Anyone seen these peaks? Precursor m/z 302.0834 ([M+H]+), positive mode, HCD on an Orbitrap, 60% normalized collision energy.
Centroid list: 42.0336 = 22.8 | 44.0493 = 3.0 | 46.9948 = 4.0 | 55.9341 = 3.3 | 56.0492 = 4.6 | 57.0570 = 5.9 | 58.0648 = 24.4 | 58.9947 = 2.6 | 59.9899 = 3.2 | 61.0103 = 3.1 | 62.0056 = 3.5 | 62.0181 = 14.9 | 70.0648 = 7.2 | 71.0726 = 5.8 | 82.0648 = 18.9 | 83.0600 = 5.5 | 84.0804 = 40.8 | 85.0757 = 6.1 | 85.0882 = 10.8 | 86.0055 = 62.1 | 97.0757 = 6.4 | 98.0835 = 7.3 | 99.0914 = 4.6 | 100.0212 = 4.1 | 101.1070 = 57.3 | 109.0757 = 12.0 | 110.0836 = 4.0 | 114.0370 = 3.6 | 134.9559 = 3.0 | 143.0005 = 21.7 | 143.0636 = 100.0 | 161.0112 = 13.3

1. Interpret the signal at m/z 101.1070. C5H13N2+
2. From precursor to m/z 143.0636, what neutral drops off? C5H6ClN3O
3. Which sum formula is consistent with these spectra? C11H16ClN5OS
4. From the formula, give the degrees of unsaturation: 6
5. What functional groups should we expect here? amide, tertiary amine, piperazine, pyrazole, aryl chloride
6. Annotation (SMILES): CN1CCN(C(=S)NC(=O)c2nn(C)cc2Cl)CC1
